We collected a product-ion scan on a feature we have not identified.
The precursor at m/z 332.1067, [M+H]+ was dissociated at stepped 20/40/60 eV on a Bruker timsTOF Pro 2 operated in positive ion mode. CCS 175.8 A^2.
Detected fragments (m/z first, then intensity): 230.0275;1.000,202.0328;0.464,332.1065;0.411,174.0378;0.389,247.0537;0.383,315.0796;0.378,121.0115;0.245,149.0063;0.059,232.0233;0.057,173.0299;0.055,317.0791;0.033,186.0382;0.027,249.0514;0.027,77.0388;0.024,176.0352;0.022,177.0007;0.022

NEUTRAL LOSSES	H3N (ammonia) to 315.0796
FORMULA	C16H17N3O3S
GROUPS	amide, lactam, phenol, benzene ring, thiazole
SMILES	NC(=O)c1cc(-c2csc(CCN3CCCC3=O)n2)ccc1O
